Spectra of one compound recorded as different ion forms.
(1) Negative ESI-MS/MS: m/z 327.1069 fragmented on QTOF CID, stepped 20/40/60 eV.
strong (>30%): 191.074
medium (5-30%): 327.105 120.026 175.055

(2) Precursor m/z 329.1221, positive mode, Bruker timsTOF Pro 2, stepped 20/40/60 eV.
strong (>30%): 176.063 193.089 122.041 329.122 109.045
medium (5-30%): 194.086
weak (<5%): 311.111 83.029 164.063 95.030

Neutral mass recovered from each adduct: 328.1142 from 327.1069 as [M-H]-; 328.1148 from 329.1221 as [M+H]+.
Based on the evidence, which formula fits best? C17H14F2N4O
Assign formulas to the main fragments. from the [M-H]- precursor, 191.074 C9H8FN4-
Best-matching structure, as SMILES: c1cc(F)ccc1-c1n[nH]c(CNC(=O)Cc2ccc(F)cc2)n1
